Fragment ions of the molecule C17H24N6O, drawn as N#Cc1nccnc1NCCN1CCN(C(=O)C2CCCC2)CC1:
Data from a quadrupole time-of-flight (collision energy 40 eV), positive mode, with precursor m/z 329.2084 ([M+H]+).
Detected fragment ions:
MINOR (below 5%): 69.071 [C5H9+], 87.093 [C4H11N2+], 97.066 [C6H9O+]
INTERMEDIATE (5-30%): 233.152 [C11H17N6+], 113.108 [C6H13N2+]
DOMINANT (above 30% of base peak): 147.067 [C7H7N4+]
CCS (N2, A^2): 187.9
